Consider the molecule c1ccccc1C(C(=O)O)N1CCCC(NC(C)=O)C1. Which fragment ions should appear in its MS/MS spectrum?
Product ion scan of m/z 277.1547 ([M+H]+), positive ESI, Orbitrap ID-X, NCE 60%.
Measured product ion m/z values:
42.034;2 "C2H4N+"
56.049;9 "C3H6N+"
79.054;48 "C6H7+"
82.065;3 "C5H8N+"
83.073;2 "C5H9N+"
84.080;100 "C5H10N+"
91.054;2 "C7H7+"
95.049;4 "C6H7O+"
107.049;21 "C7H7O+"
126.091;17 "C7H12NO+"
135.044;8 "C8H7O2+"
172.112;4 "C12H14N+"
